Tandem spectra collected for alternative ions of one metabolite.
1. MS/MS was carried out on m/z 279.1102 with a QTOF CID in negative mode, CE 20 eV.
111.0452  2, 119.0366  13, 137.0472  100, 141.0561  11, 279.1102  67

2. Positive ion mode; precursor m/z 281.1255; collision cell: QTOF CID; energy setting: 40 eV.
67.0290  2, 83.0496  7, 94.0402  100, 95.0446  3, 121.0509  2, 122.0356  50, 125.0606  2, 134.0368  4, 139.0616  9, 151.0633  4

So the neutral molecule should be 280.1175 from 279.1102 as [M-H]-, 280.1182 from 281.1255 as [M+H]+.
Question: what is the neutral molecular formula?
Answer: C12H16N4O4
Question: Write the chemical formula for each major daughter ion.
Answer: from the [M-H]- precursor, 141.0561 C7H9O3-, 137.0472 C5H5N4O-, 119.0366 C5H3N4-
Question: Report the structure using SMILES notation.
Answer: Nc1nccnc1C(=O)NC1(CC(=O)O)CCOCC1
Question: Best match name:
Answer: 2-[4-(3-aminopyrazine-2-amido)oxan-4-yl]acetic acid
